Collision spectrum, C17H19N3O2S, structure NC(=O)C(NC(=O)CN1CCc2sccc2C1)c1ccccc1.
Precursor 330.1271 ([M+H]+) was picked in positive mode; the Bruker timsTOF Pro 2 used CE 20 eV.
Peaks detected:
330.1279 <48> 328.1099 <21> 285.1058 <19> 220.1084 <13> 203.0822 <16> 175.0870 <18> 154.0498 <5> 152.0533 <100>
CCS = 182.9
